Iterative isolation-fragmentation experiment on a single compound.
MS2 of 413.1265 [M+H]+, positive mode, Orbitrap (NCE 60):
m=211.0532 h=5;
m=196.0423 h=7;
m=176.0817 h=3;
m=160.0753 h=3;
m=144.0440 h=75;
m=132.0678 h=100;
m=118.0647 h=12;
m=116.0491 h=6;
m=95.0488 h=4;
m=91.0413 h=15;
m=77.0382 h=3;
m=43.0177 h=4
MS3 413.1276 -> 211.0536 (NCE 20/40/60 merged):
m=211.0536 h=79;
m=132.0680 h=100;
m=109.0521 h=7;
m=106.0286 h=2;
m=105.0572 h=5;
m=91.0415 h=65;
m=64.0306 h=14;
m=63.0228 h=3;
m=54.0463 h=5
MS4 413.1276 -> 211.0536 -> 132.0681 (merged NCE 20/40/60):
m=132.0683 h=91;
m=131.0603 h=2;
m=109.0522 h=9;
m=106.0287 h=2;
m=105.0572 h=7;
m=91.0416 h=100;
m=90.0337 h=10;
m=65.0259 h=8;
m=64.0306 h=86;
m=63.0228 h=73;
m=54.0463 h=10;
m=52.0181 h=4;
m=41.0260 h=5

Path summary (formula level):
C20H21N4O4S+ -(C11H10N2O2)-> C9H11N2O2S+ -(CH3O2S)-> C8H8N2+
Molecular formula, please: C20H20N4O4S
Proposed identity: N-(4-{N-[(5-methyl-3-phenyl-4-isoxazolyl)carbonyl]ethanehydrazonoyl}phenyl)methanesulfonamide
Proposed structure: c1cc(NS(C)(=O)=O)ccc1C(C)=NNC(=O)c1c(-c2ccccc2)noc1C
